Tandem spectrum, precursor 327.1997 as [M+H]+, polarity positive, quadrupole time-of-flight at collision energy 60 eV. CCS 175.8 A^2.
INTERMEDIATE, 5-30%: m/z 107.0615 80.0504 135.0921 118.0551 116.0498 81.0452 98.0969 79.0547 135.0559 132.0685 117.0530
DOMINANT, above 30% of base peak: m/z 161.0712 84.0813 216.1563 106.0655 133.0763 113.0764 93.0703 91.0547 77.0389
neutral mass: 326.1918
fragments: 216.1563 C12H20F2N+, 161.0712 C9H9N2O+, 84.0813 C5H10N+
diagnostic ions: 84.0813 = tetrahydropyridinium (piperidine type)
formula: C16H24F2N4O
rdbe: 6
groups: amide, tertiary amine, piperidine, pyrazole
smiles: C1(F)(F)CCC(CN2CCCCC2c2[nH]ncc2C(N)=O)CC1
